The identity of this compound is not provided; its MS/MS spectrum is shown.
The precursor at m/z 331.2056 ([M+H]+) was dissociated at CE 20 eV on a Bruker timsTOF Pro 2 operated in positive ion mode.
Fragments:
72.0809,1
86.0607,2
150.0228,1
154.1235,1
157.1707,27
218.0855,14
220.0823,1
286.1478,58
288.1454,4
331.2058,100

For [M+H]+ the neutral molecule weighs 331.2056 - 1.0073 = 330.1983.
Mass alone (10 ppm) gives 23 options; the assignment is C16H30N2O3S, error +1.8 ppm, RDBE 3.
Here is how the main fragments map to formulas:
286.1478 C14H24NO3S+, loss of dimethylamine or ethylamine (C2H7N)
218.0855 C9H16NO3S+, loss of C7H15N
157.1707 C9H21N2+, loss of C7H10O3S
Putative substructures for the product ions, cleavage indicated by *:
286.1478 *CCN(C(=O)CS(=O)(=O)C1CCCC1)C1CCCC1
157.1707 *N(CCN(C)C)C1CCCC1
Assigned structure CN(C)CCN(C(=O)CS(=O)(=O)C1CCCC1)C1CCCC1; molecular formula C16H30N2O3S.
